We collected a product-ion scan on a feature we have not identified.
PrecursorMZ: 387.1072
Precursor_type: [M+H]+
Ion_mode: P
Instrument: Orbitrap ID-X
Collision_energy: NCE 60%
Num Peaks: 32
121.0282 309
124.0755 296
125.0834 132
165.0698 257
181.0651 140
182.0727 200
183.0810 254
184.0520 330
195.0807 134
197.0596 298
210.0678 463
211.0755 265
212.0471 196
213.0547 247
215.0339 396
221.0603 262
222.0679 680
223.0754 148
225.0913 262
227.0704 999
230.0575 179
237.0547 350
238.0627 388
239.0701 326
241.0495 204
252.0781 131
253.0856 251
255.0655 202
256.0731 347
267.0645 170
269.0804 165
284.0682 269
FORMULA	C20H18O8
NAME	2-[3-[3-hydroxy-4-(4-hydroxyphenyl)-2,5-dimethoxyphenyl]-5-oxo-2H-furan-2-yl]acetic acid
SMILES	COc1cc(C2=CC(=O)OC2CC(=O)O)c(OC)c(O)c1-c1ccc(O)cc1
